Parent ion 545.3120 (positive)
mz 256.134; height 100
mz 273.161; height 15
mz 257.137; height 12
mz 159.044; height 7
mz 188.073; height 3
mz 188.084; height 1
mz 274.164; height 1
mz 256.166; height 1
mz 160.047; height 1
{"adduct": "[2M+H]+", "formula": "C16H20N2O2", "precursor_ion": "C32H41N4O4+", "smiles": "Cc1ccc2oc(C(=O)N3CCC(C)(N)CC3)cc2c1", "instrument": "Bruker timsTOF Pro 2", "collision_energy": "40 eV", "ccs": "291.1"}
